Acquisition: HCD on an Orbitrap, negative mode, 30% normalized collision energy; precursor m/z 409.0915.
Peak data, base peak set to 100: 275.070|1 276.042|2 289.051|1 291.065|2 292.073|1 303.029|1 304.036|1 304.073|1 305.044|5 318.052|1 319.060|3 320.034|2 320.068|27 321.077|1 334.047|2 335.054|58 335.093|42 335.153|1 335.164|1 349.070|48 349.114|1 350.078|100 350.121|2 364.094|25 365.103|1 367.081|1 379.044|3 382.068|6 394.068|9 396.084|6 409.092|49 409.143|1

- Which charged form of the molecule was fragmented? [M-H]-
- Molecular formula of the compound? C22H18O8
- Formula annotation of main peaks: 350.078 C20H14O6-; 349.070 C20H13O6-; 335.093 C20H15O5-; 335.054 C19H11O6-; 320.068 C19H12O5-
- What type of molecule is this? Lignans, neolignans and related compounds > Arylnaphthalene lignans
- Biosynthetic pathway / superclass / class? Shikimates and Phenylpropanoids; Lignans; Arylnaphthalene and aryltetralin lignans
- Present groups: lactone, phenol, methoxy, benzene ring
- Which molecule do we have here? Dehydropodophyllotoxin
- Assigned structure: COc1cc(-c2c3c(c(O)c4cc5c(cc24)OCO5)COC3=O)cc(OC)c1OC
- In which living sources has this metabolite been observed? Hernandia ovigera, Hernandia guianensis, Condea verticillata, Sinopodophyllum hexandrum, among others
